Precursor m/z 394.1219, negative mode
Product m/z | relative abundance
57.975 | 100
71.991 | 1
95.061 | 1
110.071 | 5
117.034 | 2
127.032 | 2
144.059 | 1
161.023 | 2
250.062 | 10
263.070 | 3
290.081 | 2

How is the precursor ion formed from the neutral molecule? [M-H]-. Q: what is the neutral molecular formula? C21H21N3O3S. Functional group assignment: benzene ring. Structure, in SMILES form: CCC(CC(c1ccccc1)c1c(O)c2ccccc2oc1=O)=NNC(N)=S. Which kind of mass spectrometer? Orbitrap ID-X. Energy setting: 60% (normalized).
